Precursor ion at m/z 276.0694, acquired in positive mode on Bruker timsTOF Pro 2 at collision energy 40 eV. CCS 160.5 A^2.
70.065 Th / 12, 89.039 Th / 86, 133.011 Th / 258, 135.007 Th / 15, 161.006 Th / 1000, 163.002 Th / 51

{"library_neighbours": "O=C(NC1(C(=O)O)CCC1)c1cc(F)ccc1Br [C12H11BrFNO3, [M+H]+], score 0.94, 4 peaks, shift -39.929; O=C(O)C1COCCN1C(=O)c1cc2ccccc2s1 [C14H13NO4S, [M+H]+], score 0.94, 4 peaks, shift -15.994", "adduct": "[M+H]+", "formula": "C14H13NO3S", "fragments": "161.006 C9H5OS+, 133.011 C8H5S+", "groups": "carboxylic acid; amide; benzene ring; pyrrolidine; thiophene", "smiles": "O=C(O)C1CCN(C(=O)c2cc3ccccc3s2)C1"}
